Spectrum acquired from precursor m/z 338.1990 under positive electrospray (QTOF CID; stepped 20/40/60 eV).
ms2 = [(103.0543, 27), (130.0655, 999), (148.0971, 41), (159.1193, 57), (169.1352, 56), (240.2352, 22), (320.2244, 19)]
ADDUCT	[M+H]+
FORMULA	C19H23N5O
SMILES	CN1C(=O)CC(CNCc2cccc3cc[nH]c23)C1c1cnn(C)c1
